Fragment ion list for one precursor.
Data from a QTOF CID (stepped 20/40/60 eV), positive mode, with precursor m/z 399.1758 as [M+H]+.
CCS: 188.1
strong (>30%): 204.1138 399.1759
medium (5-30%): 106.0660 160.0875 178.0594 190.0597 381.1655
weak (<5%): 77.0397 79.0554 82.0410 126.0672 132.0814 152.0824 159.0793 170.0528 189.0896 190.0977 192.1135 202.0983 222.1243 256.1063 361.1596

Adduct [M+H]+ -> M = 399.1758 - 1.0073 = 398.1685 Da
formula_candidates=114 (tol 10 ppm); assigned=C17H21F3N6O2; error=+1.8 ppm; rdbe=9
Fragment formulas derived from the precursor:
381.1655 C17H20F3N6O+, loss of water (H2O)
190.0597 C7H7F3N3+, loss of C10H15N3O2
178.0594 C6H7F3N3+, loss of C11H15N3O2
160.0875 C9H10N3+, loss of C8H12F3N3O2
Proposed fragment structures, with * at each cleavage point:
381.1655 *C1CC(c2nnc3n2CCOC3)CC1CNc1nnc(C)cc1C(F)(F)F
190.0597 *CNc1nnc(C)cc1C(F)(F)F
178.0594 *Nc1nnc(C)cc1C(F)(F)F
The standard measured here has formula C17H21F3N6O2 and structure n12c(nnc1C1CC(O)C(CNc3nnc(C)cc3C(F)(F)F)C1)COCC2.
